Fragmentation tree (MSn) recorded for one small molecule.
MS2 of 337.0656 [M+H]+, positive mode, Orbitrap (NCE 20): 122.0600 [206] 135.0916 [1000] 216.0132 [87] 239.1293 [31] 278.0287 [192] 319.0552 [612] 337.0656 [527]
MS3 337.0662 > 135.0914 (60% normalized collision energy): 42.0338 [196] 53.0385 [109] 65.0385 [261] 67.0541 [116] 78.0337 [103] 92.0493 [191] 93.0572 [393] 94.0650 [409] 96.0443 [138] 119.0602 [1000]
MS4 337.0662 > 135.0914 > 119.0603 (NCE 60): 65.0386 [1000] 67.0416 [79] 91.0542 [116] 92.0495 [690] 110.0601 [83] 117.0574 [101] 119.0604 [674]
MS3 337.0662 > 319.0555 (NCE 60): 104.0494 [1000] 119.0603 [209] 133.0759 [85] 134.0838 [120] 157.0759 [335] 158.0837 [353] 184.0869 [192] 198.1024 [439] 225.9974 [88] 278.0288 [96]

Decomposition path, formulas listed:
C14H18BrN4O+ -(C6H7BrN2O)-> C8H11N2+ -(CH4)-> C7H7N2+
C14H18BrN4O+ -(H2O)-> C14H16BrN4+
{"formula": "C14H17BrN4O", "smiles": "Cc1nc(C)c(Br)c(N(C)CC(O)c2cccnc2)n1"}
